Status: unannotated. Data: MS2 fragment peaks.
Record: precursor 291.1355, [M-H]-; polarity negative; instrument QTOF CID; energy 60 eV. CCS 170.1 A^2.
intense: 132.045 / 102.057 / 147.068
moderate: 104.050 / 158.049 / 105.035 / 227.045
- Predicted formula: C15H20N2O4
- Predicted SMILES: COC(=O)C(C)(C)NC(=O)Cc1ccc(NC(C)=O)cc1
- Identity: methyl 2-[2-(4-acetamidophenyl)acetamido]-2-methylpropanoate
